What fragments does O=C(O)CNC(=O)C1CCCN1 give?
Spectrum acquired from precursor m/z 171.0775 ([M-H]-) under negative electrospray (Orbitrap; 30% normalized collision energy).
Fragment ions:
| mz | rel. int. [%] | annotation |
| ---: | ---: | ---: |
| 127.0872 | 100 | C6H11N2O- |
| 171.0769 | 97 | C7H11N2O3- |
| 74.0243 | 66 | C2H4NO2- |
| 99.0559 | 65 | C4H7N2O- |
| 58.0294 | 65 | C2H4NO- |
| 125.0716 | 61 | C6H9N2O- |
